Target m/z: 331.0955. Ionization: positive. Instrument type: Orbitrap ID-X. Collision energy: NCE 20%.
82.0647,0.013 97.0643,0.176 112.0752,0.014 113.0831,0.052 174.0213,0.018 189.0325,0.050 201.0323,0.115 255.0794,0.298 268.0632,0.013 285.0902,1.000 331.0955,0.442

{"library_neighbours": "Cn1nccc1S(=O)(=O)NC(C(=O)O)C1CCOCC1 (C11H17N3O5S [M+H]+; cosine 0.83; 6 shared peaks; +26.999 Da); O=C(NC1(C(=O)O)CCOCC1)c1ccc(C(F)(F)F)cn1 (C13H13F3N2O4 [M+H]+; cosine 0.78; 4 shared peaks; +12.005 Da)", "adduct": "[M+H]+", "candidate_formulas": "C13H18N2O6S (-1.0 ppm), C16H23ClOS2 (+1.0 ppm), C9H14F4N6OS (-1.1 ppm), C11H15ClF4N4O (+3.6 ppm); 40 CHNOPSFCl formulas within 5 ppm", "formula": "C13H18N2O6S", "precursor_ion": "C13H19N2O6S+", "fragments": "285.0902 C12H17N2O4S+; 255.0794 C11H15N2O3S+; 201.0323 C7H9N2O3S+; 189.0325 C6H9N2O3S+; 113.0831 C6H11NO+; 97.0643 C6H9O+", "smiles": "COc1cncc(S(=O)(=O)NCC2(C(=O)O)CCOCC2)c1"}
